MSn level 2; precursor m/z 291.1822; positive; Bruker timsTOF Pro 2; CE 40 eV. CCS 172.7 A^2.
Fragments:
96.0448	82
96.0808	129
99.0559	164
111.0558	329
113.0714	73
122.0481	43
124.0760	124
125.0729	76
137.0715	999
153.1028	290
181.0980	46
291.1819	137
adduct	[M+H]+
formula	C15H22N4O2
groups	amide; lactam; piperidine; pyrazole
smiles	Cc1nn(C)c(C)c1C(=O)N1CCCC2C(=O)N(C)CC21
name	(4aR,7aS)-6-methyl-1-(1,3,5-trimethyl-1H-pyrazole-4-carbonyl)-octahydro-1H-pyrrolo[3,4-b]pyridin-5-one
